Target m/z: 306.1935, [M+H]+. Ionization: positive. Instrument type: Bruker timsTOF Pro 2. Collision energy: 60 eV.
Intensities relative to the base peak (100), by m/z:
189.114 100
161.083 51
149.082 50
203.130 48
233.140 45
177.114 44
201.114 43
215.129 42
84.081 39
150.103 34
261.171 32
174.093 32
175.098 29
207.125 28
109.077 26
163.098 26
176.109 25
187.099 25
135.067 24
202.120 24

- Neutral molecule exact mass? 305.1852
- Looking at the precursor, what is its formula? C15H24N5O2+
- m/z 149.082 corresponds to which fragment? C7H9N4+
- Substructure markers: 84.081 = tetrahydropyridinium (piperidine type)
- Which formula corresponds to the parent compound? C15H23N5O2
- SMILES: C1CCC(CO)N1c1cc(N2CCCC(C(N)=O)C2)ncn1
